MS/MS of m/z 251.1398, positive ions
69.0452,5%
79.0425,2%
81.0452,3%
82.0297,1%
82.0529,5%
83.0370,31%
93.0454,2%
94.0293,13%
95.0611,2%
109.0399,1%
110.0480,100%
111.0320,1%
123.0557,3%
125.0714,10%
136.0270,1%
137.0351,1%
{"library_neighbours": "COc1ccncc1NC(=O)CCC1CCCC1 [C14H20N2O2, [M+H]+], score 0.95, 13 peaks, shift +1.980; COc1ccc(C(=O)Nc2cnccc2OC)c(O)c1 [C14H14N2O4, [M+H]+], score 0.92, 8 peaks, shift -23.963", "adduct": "[M+H]+", "neutral_mass": "250.1317", "candidate_formulas": "C13H18N2O3 (+3.1 ppm), C11H23O4P (-3.5 ppm), C12H23ClO3 (-4.2 ppm), C8H19ClN6O (+6.5 ppm), C11H15FN6 (-6.8 ppm); 9 CHNOPSFCl formulas within 10 ppm", "formula": "C13H18N2O3", "fragments": "125.0714 C6H9N2O+, 110.0480 C5H6N2O+, 94.0293 C5H4NO+, 83.0370 C4H5NO+, 82.0529 C4H6N2+", "smiles": "COc1ccncc1NC(=O)CCC1CCOC1", "instrument": "Bruker timsTOF Pro 2", "collision_energy": "60 eV"}
